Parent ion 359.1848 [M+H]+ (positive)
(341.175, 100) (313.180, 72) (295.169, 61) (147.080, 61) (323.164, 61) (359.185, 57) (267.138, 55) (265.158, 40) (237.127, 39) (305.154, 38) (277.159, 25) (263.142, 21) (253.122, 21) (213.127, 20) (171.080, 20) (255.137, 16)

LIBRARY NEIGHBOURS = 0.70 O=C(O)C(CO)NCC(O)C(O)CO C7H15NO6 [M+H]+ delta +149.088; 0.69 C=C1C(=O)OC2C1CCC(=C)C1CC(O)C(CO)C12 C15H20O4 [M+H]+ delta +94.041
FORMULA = C21H26O5
FRAGMENTS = 341.175 C21H25O4+; 313.180 C20H25O3+; 295.169 C20H23O2+
RDBE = 9
CLASS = Steroids and steroid derivatives / Hydroxysteroids
SMILES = CC12C=CC(=O)C=C1CCC1C2C(=O)CC2(C)C1CCC2(O)C(=O)CO
NAME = prednisone
INSTRUMENT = Orbitrap ID-X
COLLISION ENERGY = NCE 15
